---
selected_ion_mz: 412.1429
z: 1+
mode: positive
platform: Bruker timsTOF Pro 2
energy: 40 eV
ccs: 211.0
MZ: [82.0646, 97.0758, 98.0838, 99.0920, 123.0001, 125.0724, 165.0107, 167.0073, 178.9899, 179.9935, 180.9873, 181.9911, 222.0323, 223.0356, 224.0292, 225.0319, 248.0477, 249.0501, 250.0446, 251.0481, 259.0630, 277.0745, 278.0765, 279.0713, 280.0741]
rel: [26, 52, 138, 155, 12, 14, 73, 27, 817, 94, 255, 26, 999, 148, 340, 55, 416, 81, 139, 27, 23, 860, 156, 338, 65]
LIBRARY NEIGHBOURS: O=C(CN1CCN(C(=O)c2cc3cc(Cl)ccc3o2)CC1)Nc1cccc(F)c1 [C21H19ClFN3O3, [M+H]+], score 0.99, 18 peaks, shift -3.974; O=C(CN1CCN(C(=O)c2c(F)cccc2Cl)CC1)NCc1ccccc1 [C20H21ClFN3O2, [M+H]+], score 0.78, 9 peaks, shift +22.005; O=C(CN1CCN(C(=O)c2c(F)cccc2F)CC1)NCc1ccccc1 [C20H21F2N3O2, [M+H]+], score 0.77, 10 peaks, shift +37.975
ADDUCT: [M+H]+
FORMULA: C22H22ClN3O3
FRAGMENTS: 277.0745 C14H14ClN2O2+; 248.0477 C13H11ClNO2+; 222.0323 C11H9ClNO2+; 178.9899 C9H4ClO2+; 99.0920 C5H11N2+
SMILES: Cc1ccc(NC(=O)CN2CCN(C(=O)c3cc4cc(Cl)ccc4o3)CC2)cc1
